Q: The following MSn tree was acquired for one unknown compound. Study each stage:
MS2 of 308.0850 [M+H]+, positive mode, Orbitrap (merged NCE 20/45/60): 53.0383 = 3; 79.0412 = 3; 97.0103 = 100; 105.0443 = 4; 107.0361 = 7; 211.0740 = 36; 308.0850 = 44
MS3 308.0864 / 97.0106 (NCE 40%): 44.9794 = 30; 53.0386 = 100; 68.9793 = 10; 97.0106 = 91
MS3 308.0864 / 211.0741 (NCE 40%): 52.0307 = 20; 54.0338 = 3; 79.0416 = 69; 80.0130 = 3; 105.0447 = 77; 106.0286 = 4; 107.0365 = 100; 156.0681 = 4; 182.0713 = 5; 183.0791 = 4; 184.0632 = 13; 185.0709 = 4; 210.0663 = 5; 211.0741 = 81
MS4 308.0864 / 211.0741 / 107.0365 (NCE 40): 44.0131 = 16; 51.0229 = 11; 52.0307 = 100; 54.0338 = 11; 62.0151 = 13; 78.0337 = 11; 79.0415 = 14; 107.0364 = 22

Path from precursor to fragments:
C17H14N3OS+, minus C12H9N3O gives C5H5S+
C17H14N3OS+, minus C5H5S gives C12H9N3O+
- Chemical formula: C17H13N3OS
- SMILES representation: c1cncc(-c2nc3cc(NCc4cccs4)ccc3o2)c1
